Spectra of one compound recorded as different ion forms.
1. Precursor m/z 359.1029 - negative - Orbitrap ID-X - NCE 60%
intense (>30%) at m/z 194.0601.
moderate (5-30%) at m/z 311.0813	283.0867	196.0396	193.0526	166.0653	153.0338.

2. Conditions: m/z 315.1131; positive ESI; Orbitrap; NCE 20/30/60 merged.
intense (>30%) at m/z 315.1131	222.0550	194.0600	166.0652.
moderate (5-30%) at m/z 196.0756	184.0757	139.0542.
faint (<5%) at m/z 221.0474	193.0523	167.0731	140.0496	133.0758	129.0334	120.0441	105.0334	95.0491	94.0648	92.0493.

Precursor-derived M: 314.1047 from 359.1029 as [M+HCOO]-, 314.1058 from 315.1131 as [M+H]+.
Question: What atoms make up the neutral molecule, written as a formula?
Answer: C20H14N2O2
Question: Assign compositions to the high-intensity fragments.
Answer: from the [M+HCOO]- precursor, 194.0601 C13H8NO-; 166.0653 C12H8N-
Question: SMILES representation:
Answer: O=C(Nc1ccccc1)c1ccc2noc(-c3ccccc3)c2c1
